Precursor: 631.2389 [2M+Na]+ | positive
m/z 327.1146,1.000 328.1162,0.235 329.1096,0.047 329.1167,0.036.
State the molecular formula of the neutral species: C16H20N2O2S
Instrument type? Bruker timsTOF Pro 2
Energy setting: 40 eV
Collision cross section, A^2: 257.4
